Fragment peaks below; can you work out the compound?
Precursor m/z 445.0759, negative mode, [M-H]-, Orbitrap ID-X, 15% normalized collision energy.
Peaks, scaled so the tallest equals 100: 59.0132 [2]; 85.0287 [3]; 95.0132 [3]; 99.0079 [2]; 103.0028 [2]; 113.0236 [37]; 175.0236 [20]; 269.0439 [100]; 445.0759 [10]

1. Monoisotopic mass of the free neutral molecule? 446.0849
2. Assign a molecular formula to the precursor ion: C21H17O11-
3. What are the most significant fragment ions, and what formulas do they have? 269.0439 C15H9O5-; 175.0236 C6H7O6-; 113.0236 C5H5O3-; 85.0287 C4H5O2-
4. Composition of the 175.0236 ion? C6H7O6-
5. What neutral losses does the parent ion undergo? C6H8O6 (an anhydro-hexuronic acid) to 269.0439
6. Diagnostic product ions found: 175.0236 = glucuronate minus water; 113.0236 = hexuronic-acid or hexose ring fragment
7. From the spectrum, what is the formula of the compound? C21H18O11
8. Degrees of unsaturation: 13
9. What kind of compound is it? Phenylpropanoids and polyketides > Flavonoids > Flavonoid glycosides
10. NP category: Shikimates and Phenylpropanoids; Flavonoids
11. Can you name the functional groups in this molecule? carboxylic acid, phenol, alcohol, glycoside, benzene ring
12. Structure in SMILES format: O=C(O)C1OC(Oc2cc3oc(-c4ccccc4)cc(=O)c3c(O)c2O)C(O)C(O)C1O
13. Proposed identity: Baicalin
14. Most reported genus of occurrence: Scutellaria
